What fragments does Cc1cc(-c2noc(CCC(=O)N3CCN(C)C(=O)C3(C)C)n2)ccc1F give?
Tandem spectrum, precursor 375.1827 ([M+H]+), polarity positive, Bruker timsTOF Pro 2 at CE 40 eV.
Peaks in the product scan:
Tall [>30%] at m/z 126.092; 139.087.
Medium [5-30%] at m/z 112.077; 151.068; 162.073; 205.078.
Short [<5%] at m/z 115.124; 126.056; 163.071; 177.083; 188.052; 290.132.
